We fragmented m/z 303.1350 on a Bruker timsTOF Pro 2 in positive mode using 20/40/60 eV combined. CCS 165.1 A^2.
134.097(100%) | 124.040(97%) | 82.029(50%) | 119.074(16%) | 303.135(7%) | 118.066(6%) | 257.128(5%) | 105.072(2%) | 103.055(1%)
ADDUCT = [M+H]+
NEUTRAL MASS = 302.1267
CANDIDATE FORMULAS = C16H18N2O4 (+3.5 ppm), C8H23ClN6O2S (-4.8 ppm), C8H22N4O6S (+5.7 ppm); 40 CHNOPSFCl formulas within 10 ppm
FORMULA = C16H18N2O4
FRAGMENTS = 257.128 C15H17N2O2+; 134.097 C9H12N+; 124.040 C6H6NO2+; 119.074 C8H9N+; 118.066 C8H8N+; 82.029 C4H4NO+
SMILES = Cc1noc(C)c1C(=O)N(C)C(Cc1ccccc1)C(=O)O
NAME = 2-[1-(3,5-dimethyl-1,2-oxazol-4-yl)-N-methylformamido]-3-phenylpropanoic acid
